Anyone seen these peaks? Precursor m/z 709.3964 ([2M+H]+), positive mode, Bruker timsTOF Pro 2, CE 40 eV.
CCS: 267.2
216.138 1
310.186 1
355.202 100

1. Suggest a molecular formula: C21H26N2O3
2. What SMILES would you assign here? C1CCC2C(C1)C2C(=O)Nc1ccc(C2(CC)CCC(=O)NC2=O)cc1
